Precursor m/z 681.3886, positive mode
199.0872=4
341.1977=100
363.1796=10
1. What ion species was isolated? [2M+H]+
2. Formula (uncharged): C19H24N4O2
3. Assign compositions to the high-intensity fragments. 341.1977 C19H25N4O2+; 199.0872 C12H11N2O+
4. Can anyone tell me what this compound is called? 1-benzyl-N-(2,2-dimethyl-6-oxopiperidin-3-yl)-5-methyl-1H-pyrazole-4-carboxamide
5. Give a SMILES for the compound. Cc1c(C(=O)NC2CCC(=O)NC2(C)C)cnn1Cc1ccccc1
6. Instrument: Bruker timsTOF Pro 2
7. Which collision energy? 20 eV
8. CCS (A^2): 258.9
